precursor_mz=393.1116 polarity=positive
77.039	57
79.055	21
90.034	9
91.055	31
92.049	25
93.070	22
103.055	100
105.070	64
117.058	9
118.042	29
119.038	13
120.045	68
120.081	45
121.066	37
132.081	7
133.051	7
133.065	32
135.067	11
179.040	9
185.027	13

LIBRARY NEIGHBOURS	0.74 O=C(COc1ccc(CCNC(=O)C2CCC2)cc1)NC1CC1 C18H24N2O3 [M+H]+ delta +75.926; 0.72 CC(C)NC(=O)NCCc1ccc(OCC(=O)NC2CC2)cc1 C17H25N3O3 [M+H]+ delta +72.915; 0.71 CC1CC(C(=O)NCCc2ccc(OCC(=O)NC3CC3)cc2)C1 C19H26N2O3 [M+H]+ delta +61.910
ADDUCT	[M+H]+
CANDIDATE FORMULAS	C18H20N2O6S (+0.3 ppm), C10H20Cl2F2N8O2 (-2.8 ppm), C11H18ClFN10OS (-3.8 ppm), C14H21F4O6P (+8.0 ppm), C13H18ClFN6O5 (+8.2 ppm); 180 CHNOPSFCl formulas within 10 ppm
FORMULA	C18H20N2O6S
FRAGMENTS	120.081 C8H10N+, 120.045 C7H6NO+, 105.070 C8H9+, 103.055 C8H7+, 77.039 C6H5+
SMILES	COc1ccc(CCNC(C)=O)cc1S(=O)(=O)Nc1ccc(C(=O)O)cc1
NAME	4-[5-(2-acetamidoethyl)-2-methoxybenzenesulfonamido]benzoic acid
INSTRUMENT	Bruker timsTOF Pro 2
COLLISION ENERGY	60 eV
CCS	181.0
